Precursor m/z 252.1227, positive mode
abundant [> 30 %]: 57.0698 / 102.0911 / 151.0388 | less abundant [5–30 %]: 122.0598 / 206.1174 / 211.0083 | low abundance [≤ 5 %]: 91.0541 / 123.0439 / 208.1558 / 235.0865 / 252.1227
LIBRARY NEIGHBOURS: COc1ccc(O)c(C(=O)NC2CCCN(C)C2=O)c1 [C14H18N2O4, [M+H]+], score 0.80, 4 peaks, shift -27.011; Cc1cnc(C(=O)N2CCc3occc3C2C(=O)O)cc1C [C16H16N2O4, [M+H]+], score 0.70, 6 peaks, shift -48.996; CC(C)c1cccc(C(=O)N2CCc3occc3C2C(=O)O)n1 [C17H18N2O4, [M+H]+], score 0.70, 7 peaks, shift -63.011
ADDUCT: [M+H]+
NEUTRAL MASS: 251.1158
CANDIDATE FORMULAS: C13H17NO4 (-1.3 ppm), C8H18ClN5O2 (+2.1 ppm), C7H18N5O3P (+2.8 ppm); 5 CHNOPSFCl formulas within 5 ppm
FORMULA: C13H17NO4
FRAGMENTS: 206.1174 C12H16NO2+, 151.0388 C8H7O3+, 122.0598 C7H8NO+, 102.0911 C5H12NO+, 57.0698 C4H9+
SMILES: CC(C)(C)C(=O)NC(C(=O)O)c1ccc(O)cc1
INSTRUMENT: Orbitrap ID-X
COLLISION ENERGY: NCE 20
